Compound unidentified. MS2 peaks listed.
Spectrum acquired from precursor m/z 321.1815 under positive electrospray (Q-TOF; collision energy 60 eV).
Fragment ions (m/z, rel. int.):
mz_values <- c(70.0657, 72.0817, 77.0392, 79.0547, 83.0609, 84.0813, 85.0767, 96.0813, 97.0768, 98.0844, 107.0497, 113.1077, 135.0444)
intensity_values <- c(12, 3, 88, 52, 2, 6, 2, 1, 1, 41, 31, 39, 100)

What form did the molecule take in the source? [M+H]+
How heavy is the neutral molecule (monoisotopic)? 320.1736
Composition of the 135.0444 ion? C8H7O2+
Loss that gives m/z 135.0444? C9H18N2O2
Based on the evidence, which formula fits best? C17H24N2O4
IHD? 7
Structure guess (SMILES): COC(=O)CCN1CCN(C(=O)c2cccc(C)c2O)C(C)C1
